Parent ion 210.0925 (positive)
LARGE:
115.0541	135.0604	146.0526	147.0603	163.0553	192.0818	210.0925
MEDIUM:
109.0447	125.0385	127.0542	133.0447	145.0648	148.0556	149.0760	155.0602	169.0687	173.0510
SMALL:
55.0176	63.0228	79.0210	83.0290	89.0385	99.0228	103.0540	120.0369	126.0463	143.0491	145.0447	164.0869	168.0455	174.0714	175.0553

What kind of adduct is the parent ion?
[M+H]+
Suggest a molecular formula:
C11H12FNO2
What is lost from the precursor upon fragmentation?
H2O (water) to 192.0818
Annotation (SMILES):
O=C(O)C1CNCC1c1cccc(F)c1
Which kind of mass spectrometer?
Orbitrap ID-X, MSn scans merged into one pseudo-MS2
Which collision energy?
merged NCE 20/30/40/60
